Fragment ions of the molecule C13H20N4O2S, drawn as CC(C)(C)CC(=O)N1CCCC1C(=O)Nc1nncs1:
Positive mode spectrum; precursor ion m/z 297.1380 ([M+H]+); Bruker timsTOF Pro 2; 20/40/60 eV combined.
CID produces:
**+++ (>30%)** 70.066 [C4H8N+]; 168.139 [C10H18NO+]; 196.134 [C11H18NO2+]
**++ (5-30%)** 99.081 [C6H11O+]
**+ (<5%)** 199.066 [C7H11N4OS+]; 297.138 [C13H21N4O2S+]
Ion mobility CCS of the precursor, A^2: 167.8
